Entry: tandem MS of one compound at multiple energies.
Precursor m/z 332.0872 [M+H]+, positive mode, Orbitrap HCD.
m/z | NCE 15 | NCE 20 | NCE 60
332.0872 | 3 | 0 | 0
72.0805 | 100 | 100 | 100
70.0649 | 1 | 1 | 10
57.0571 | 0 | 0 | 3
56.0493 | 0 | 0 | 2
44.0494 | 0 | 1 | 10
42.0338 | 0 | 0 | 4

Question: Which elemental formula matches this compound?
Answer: C18H18ClNOS
Question: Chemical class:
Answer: Benzothiepins / Dibenzothiepins
Question: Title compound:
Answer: zotepine
Question: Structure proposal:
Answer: CN(C)CCOC1=Cc2ccccc2Sc2ccc(Cl)cc21
